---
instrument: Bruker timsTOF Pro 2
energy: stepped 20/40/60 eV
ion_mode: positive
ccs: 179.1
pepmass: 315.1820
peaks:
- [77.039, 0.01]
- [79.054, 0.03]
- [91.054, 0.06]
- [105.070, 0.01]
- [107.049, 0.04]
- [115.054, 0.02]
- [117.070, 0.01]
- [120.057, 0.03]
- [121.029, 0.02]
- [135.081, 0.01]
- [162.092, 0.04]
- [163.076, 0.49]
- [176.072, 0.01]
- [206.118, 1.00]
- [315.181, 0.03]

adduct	[M+H]+
precursor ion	C17H23N4O2+
fragments	206.118 C12H16NO2+; 163.076 C10H11O2+; 162.092 C10H12NO+; 120.057 C6H6N3+; 91.054 C7H7+
formula	C17H22N4O2
smiles	O=C(NCCn1cnnc1C1CC1)c1cc(C(C)C)ccc1O
